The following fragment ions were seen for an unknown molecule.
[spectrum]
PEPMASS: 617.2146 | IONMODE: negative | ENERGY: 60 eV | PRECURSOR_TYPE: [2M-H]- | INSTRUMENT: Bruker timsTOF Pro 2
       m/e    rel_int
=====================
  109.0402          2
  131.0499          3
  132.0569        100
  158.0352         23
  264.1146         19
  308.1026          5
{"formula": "C17H15N3O3", "smiles": "O=C(CCc1ccccc1C(=O)O)Nc1nc2ccccc2[nH]1"}
